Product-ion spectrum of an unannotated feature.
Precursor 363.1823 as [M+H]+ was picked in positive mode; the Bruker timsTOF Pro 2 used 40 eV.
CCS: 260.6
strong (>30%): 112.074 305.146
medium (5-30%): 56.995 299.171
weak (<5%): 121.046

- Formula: C21H22N4O2
- Deduced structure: CC(=O)N1CCCC(C(=O)Nc2cccc(-c3nc4ccccc4[nH]3)c2)C1
